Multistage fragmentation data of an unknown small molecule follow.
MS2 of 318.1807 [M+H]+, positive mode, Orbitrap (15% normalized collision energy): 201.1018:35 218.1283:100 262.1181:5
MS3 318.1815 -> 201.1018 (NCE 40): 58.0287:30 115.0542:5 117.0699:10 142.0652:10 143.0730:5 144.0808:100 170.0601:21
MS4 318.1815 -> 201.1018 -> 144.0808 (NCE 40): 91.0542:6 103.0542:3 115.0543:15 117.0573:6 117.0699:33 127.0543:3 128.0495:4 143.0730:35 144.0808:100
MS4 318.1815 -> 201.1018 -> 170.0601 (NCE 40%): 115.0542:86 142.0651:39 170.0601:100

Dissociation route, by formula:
C17H24N3O3+ -(C5H11NO2)-> C12H13N2O+ -(C2H3NO)-> C10H10N+
C17H24N3O3+ -(C5H11NO2)-> C12H13N2O+ -(CH5N)-> C11H8NO+
formula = C17H23N3O3
smiles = CNC(=O)C(Cc1c[nH]c2ccccc12)NC(=O)OC(C)(C)C
